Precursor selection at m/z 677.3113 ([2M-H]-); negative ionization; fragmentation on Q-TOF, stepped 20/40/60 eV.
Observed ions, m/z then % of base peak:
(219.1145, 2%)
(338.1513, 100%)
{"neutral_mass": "339.1583", "formula": "C19H21N3O3", "fragments": "338.1513 C19H20N3O3-", "rdbe": "11", "groups": "amide; lactam; benzene ring; pyridine; piperazine", "smiles": "n1c(O)cc(C(=O)N2CCN(c3ccccc3)C(=O)C2)cc1C(C)C"}
